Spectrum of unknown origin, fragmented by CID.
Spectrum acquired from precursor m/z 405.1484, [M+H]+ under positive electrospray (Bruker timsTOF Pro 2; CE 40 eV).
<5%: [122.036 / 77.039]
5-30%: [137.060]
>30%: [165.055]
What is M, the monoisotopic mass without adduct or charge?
404.1406
Ion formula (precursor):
C20H25N2O5S+
Main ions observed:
165.055 C9H9O3+; 137.060 C8H9O2+
What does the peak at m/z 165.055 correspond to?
C9H9O3+
From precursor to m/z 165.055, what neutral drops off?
C11H16N2O2S
What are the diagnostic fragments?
77.039 = phenyl
What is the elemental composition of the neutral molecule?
C20H24N2O5S
Index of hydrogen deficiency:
10
Which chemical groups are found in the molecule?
amide; methoxy; sulfonamide; benzene ring; piperazine
Assigned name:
1-(3,4-dimethoxybenzoyl)-4-(4-methylbenzenesulfonyl)piperazine
Structural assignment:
COc1ccc(C(=O)N2CCN(S(=O)(=O)c3ccc(C)cc3)CC2)cc1OC
